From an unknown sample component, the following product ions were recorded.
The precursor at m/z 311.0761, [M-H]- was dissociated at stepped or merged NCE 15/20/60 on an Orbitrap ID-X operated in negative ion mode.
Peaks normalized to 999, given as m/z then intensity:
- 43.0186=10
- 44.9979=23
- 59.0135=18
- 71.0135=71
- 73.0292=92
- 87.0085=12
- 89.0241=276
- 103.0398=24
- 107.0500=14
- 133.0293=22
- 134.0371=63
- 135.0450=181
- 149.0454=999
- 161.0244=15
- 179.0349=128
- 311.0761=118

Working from [M-H]-: M = 311.0761 + 1.0073 = 312.0834 Da.
Against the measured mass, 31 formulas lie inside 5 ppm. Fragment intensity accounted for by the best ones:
C14H16O8 -3.7 ppm, 100%
C10H12F4N4O3 -3.8 ppm, 93%
C10H12N6O6 +4.9 ppm, 100%
Parsimony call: C14H16O8 (-3.7 ppm, RDBE 7) beats C10H12N6O6, which covers the fragments equally but needs more heteroatom kinds.
Sub-formulas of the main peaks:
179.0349 C9H7O4-, loss of C5H8O4; caffeate
149.0454 C5H9O5-, loss of a caffeoyl unit (C9H6O3)
135.0450 C8H7O2-, loss of C6H8O6
89.0241 C3H5O3-, loss of C11H10O5
73.0292 C3H5O2-, loss of C11H10O6
Portions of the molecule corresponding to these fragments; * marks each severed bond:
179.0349 *OC(=O)C=Cc1ccc(O)c(O)c1
149.0454 *OC(C)(C(=O)O)C(O)CO
135.0450 *C=Cc1ccc(O)c(O)c1
89.0241 *OC(*)(C)C(=O)O
The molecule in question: (2S,3S)-2-[(E)-3-(3,4-dihydroxyphenyl)prop-2-enoyl]oxy-3,4-dihydroxy-2-methylbutanoic acid (C14H16O8), SMILES CC(OC(=O)C=Cc1ccc(O)c(O)c1)(C(=O)O)C(O)CO.
